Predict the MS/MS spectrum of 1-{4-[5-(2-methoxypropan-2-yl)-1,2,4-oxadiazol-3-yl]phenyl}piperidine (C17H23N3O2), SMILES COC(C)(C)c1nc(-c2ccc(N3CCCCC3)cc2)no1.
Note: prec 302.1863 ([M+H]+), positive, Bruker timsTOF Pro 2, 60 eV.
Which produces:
strong (>30%): 131.061
medium (5-30%): 102.034 104.050 147.056 187.123
weak (<5%): 77.039 103.041 119.061 145.076 146.072 174.067
